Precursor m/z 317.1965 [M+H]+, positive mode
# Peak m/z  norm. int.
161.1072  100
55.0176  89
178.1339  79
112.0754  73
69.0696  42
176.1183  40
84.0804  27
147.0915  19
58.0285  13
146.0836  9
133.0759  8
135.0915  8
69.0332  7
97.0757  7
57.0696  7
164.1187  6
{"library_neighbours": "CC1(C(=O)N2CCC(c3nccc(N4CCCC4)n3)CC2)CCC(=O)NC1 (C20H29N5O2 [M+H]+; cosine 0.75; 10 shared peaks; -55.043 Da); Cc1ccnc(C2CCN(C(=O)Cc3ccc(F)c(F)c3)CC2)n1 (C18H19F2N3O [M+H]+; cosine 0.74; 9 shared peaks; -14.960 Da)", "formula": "C17H24N4O2", "diagnostic_ions": "84.0804 = tetrahydropyridinium (piperidine type)", "groups": "amide, lactam, piperidine, pyrimidine", "name": "5-methyl-5-[4-(4-methylpyrimidin-2-yl)piperidine-1-carbonyl]piperidin-2-one", "smiles": "Cc1ccnc(C2CCN(C(=O)C3(C)CCC(=O)NC3)CC2)n1", "instrument": "Orbitrap ID-X", "collision_energy": "NCE 60%"}
